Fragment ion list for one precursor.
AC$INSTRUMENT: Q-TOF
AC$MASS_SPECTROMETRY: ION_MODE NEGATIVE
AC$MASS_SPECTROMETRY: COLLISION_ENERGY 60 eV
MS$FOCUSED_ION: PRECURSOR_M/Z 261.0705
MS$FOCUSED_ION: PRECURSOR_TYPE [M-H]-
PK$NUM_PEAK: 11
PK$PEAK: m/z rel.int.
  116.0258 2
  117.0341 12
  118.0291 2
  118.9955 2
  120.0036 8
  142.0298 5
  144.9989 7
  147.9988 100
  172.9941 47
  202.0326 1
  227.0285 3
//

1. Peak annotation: 227.0285 C12H7N2OS-, 172.9941 C9H3NOS-, 144.9989 C8H3NS-
2. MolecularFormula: C13H14N2O2S
3. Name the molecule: 2-hydroxy-5-[2-(propan-2-yl)-1,3-thiazol-4-yl]benzamide
4. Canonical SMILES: CC(C)c1nc(-c2ccc(O)c(C(N)=O)c2)cs1
